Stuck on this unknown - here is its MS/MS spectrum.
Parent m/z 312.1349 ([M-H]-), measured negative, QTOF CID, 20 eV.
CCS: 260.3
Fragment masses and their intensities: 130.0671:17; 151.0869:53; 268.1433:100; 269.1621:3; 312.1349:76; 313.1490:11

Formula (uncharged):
C17H19N3O3
Propose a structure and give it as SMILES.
CCc1cc(C(=O)N2CC(CC(=O)O)c3ccccc32)n(C)n1
Annotated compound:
2-[1-(3-ethyl-1-methyl-1H-pyrazole-5-carbonyl)-2,3-dihydro-1H-indol-3-yl]acetic acid
